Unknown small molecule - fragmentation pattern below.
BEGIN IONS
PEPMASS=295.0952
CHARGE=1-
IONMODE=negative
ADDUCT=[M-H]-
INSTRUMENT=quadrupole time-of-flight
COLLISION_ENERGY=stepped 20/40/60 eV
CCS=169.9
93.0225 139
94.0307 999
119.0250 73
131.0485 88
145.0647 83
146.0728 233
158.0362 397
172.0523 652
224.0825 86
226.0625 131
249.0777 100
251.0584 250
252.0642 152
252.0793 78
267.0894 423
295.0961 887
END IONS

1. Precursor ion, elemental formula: C14H11N6O2-
2. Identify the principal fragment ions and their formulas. 119.0250 C6H3N2O-, 94.0307 C5H4NO-
3. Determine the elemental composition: C14H12N6O2
4. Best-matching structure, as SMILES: Cc1nnnn1-c1cccc(NC(=O)c2ccc(=O)[nH]c2)c1
